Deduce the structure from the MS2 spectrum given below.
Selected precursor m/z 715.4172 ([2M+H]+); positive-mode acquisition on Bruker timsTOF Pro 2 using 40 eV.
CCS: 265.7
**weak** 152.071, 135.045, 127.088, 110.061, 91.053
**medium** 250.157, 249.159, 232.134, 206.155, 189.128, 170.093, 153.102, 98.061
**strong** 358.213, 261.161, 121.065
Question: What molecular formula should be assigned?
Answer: C20H27N3O3
Question: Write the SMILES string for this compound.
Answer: COc1ccccc1C1(CNC(=O)NCc2c(C)noc2C)CCCC1
